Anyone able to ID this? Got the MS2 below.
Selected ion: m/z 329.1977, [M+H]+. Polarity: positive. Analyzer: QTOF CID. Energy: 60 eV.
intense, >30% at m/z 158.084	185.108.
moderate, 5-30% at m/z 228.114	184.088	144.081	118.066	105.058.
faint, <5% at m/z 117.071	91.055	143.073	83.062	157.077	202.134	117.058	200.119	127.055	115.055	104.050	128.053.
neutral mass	328.1899
precursor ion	C18H25N4O2+
formula	C18H24N4O2
smiles	c1cc(-n2ccnc2C)ccc1C(C)NC(=O)NCC(O)C1CC1
name	3-(2-cyclopropyl-2-hydroxyethyl)-1-{1-[4-(2-methyl-1H-imidazol-1-yl)phenyl]ethyl}urea
